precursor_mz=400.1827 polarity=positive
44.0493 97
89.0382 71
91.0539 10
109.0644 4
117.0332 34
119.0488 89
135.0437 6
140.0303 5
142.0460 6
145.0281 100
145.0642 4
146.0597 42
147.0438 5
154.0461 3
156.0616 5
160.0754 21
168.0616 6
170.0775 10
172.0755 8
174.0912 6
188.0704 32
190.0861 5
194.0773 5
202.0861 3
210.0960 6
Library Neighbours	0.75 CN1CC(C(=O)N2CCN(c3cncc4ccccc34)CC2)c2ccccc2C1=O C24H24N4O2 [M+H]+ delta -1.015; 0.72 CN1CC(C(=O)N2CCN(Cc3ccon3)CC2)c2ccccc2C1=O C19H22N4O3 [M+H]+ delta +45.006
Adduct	[M+H]+
Neutral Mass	399.1758
Formula	C22H23F2N3O2
Precursor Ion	C22H24F2N3O2+
Rdbe	12
Smiles	CN1CC(C(=O)N2CCCN(c3ccc(F)c(F)c3)CC2)c2ccccc2C1=O
Name	4-[4-(3,4-difluorophenyl)-1,4-diazepane-1-carbonyl]-2-methyl-1,2,3,4-tetrahydroisoquinolin-1-one
Instrument	Orbitrap ID-X
Collision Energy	NCE 60
